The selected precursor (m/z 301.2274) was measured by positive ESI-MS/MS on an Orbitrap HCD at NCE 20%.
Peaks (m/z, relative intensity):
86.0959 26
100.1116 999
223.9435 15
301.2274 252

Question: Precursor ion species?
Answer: [M+H]+
Question: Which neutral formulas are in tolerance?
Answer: C19H28N2O (-0.1 ppm), C9H26F2N8O (+1.2 ppm), C16H29FN2O2 (-3.9 ppm), C14H28F4N2 (+4.2 ppm)
Question: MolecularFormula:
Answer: C19H28N2O
Question: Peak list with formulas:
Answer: 100.1116 C6H14N+
Question: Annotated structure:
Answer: C1CCc2c1cc1c(c2NC(=O)C(C)N(CC)CC)CCC1
